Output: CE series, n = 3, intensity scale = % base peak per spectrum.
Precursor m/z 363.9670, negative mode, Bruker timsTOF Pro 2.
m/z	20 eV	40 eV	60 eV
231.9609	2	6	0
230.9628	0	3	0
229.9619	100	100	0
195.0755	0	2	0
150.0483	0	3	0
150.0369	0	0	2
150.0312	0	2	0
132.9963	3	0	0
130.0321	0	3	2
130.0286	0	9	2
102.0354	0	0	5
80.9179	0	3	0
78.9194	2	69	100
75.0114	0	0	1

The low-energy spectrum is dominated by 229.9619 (C8H6BrFNO-), the high-energy spectrum by 78.9194 (Br-).
- Ionization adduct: [M-H]-
- MolecularFormula: C12H13BrFNO4S
- Structure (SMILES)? CC(C(=O)N1CCOc2cc(F)c(Br)cc21)S(C)(=O)=O
